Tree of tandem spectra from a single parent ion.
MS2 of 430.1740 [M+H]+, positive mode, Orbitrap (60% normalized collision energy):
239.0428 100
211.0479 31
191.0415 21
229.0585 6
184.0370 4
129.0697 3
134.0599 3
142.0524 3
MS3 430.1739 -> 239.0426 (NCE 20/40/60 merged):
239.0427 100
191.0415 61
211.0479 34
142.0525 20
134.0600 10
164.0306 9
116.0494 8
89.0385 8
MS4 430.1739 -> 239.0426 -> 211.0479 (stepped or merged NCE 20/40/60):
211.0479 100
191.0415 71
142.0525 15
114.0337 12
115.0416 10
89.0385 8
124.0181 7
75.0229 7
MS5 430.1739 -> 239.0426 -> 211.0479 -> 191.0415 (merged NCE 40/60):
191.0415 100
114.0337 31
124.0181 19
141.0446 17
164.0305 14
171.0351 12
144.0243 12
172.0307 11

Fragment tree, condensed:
C23H23F3N3O2+ -(C12H17NO)-> C11H6F3N2O+ -(CO)-> C10H6F3N2+ -(FH)-> C10H5F2N2+
Give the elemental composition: C23H22F3N3O2
Deduced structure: O=C(c1ccc(-n2ccc(C(F)(F)F)n2)cc1)N1CCC(C(O)c2ccccc2)CC1
